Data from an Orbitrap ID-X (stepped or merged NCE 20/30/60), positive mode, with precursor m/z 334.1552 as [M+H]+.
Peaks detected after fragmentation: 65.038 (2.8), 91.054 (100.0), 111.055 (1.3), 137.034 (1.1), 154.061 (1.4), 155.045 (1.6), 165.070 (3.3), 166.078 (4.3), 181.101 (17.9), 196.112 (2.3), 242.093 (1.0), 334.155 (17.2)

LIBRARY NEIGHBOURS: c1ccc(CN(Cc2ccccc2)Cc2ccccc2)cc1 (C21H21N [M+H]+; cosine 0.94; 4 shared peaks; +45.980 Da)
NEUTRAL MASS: 333.1477
FORMULA: C20H19N3O2
DIAGNOSTIC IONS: 91.054 = benzyl/tropylium
RDBE: 13
SMILES: Cn1nc(C(=O)N(Cc2ccccc2)Cc2ccccc2)ccc1=O
